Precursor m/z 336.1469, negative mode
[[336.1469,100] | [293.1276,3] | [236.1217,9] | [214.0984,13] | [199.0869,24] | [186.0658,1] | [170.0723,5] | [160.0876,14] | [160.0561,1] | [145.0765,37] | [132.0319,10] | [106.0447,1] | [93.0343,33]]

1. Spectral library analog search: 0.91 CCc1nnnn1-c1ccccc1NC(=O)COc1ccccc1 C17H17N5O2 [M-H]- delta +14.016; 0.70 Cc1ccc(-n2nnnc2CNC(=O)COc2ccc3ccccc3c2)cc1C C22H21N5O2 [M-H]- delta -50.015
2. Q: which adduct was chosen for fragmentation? [M-H]-
3. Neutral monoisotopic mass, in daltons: 337.1539
4. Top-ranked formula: C18H19N5O2
5. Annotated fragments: 93.0343 C6H5O-
6. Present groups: amide, benzene ring
7. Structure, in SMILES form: CCc1nnnn1-c1ccccc1NC(=O)C(C)Oc1ccccc1
8. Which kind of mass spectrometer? Bruker timsTOF Pro 2
9. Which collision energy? 20 eV
10. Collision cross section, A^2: 179.3
